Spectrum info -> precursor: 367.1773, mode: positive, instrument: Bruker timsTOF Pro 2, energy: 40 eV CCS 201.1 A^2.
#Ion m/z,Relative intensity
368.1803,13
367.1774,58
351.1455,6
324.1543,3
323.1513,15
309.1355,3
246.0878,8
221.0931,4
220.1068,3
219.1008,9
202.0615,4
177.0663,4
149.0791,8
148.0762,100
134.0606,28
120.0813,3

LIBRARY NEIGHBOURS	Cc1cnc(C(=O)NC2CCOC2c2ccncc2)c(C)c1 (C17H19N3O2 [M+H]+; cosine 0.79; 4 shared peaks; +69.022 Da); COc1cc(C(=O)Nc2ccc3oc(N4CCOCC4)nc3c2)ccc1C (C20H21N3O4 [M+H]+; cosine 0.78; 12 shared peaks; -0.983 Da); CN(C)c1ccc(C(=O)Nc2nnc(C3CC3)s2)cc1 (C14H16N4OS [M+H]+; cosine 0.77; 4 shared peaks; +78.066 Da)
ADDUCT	[M+H]+
CANDIDATE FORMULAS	C14H28Cl2N6O (-0.4 ppm), C20H22N4O3 (+2.3 ppm), C16H30O7S (-3.3 ppm), C14H24F2N4O5 (-4.0 ppm), C10H20F6N8 (-4.1 ppm); 62 CHNOPSFCl formulas within 10 ppm
FORMULA	C20H22N4O3
RDBE	12
SMILES	CN(C)c1ccc(C(=O)Nc2ccc3oc(N4CCOCC4)nc3c2)cc1
NAME	4-(dimethylamino)-N-[2-(morpholin-4-yl)-1,3-benzoxazol-5-yl]benzamide
